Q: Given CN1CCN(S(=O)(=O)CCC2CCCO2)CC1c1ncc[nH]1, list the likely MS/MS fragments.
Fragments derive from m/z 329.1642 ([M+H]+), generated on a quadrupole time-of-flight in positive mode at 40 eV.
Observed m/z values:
97.077 100
98.085 74
197.166 23
111.093 7
182.142 6
69.046 6
113.108 4
82.054 4
81.071 4
83.062 3
163.043 3
122.072 2
